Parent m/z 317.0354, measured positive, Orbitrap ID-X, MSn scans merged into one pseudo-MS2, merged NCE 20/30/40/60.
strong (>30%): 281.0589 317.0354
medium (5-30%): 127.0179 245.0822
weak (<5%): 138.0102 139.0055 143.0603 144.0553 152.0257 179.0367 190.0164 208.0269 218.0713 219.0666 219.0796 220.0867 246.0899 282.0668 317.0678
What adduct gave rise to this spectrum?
[M+H]+
Which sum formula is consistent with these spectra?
C15H10Cl2N4
What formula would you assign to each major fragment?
281.0589 C15H10ClN4+, 245.0822 C15H9N4+, 127.0179 C6H6ClN+
Report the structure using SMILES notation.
Clc1cccc(Nc2nccc(-c3ccnc(Cl)c3)n2)c1
